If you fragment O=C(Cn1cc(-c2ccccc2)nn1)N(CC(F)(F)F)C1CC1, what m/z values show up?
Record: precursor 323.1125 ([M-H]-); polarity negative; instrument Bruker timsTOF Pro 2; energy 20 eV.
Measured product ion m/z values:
[144.056 , 100 [C8H6N3-] | 235.086 , 57 | 303.107 , 27 [C15H13F2N4O-] | 283.104 , 22 | 283.099 , 14 [C15H12FN4O-] | 207.090 , 7 | 215.062 , 6 | 90.037 , 5 | 207.094 , 3 | 182.060 , 2 | 90.034 , 2 [C6H4N-] | 172.056 , 2]
CCS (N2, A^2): 175.7
